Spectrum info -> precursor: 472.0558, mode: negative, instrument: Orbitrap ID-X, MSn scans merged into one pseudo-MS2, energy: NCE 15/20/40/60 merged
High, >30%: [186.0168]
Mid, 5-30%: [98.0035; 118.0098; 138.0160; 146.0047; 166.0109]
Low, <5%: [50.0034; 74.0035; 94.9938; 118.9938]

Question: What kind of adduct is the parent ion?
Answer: [M-H]-
Question: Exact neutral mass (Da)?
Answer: 473.0633
Question: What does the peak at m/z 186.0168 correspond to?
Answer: C8H3F3NO-
Question: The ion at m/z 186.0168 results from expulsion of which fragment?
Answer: C12H9F3N2OS
Question: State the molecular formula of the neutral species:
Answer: C20H13F6N3O2S
Question: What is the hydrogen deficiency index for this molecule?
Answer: 13
Question: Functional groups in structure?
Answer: amide, nitrile, thioether, benzene ring, trifluoromethyl
Question: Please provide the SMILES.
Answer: C(F)(F)(F)c1ccc(C#N)cc1OCC(C)(C#N)NC(=O)c1ccc(SC(F)(F)F)cc1
Question: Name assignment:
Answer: Monepantel
